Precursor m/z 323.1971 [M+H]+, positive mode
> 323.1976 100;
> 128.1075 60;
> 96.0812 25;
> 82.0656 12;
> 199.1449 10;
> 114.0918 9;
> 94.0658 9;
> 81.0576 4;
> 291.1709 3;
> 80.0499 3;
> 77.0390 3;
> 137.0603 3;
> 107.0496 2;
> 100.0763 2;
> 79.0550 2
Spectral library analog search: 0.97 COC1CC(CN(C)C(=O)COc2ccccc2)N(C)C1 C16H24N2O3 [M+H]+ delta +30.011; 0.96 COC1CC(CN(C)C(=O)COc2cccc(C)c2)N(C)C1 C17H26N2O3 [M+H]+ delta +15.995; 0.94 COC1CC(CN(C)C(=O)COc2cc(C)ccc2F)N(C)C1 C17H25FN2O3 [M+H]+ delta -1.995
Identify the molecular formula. C17H26N2O4
Diagnostic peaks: 77.0390 = phenyl
In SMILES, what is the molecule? COc1cccc(OCC(=O)N(C)CC2CC(OC)CN2C)c1
MS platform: Bruker timsTOF Pro 2
Collision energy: stepped 20/40/60 eV
CCS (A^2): 176.1
